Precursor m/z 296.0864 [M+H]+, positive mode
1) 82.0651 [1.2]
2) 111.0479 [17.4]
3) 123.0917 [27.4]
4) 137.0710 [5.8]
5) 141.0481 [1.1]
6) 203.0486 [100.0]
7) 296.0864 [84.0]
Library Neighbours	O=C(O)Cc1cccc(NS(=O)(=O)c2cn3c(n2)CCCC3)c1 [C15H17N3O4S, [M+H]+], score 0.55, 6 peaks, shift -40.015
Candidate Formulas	C13H14FN3O2S (+0.2 ppm), C12H16ClF2NO3 (+1.5 ppm), C15H18ClNOS (-2.2 ppm), C16H13N3OS (+4.0 ppm); 21 CHNOPSFCl formulas within 5 ppm
Formula	C13H14FN3O2S
Fragments	123.0917 C7H11N2+
Groups	aniline nitrogen, sulfonamide, benzene ring, imidazole, aryl fluoride
Smiles	O=S(=O)(Nc1ccc(F)cc1)c1cn2c(n1)CCCC2
Instrument	Orbitrap ID-X
Collision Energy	NCE 20%
